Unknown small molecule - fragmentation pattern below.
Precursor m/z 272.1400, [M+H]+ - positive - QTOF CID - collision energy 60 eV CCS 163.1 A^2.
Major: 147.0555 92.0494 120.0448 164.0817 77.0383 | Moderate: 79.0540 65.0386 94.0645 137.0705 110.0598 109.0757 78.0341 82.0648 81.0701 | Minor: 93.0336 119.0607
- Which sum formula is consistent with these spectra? C15H17N3O2
- Predicted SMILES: C#CCCCCC(=O)Nc1ncnc2oc(C)c(C)c12
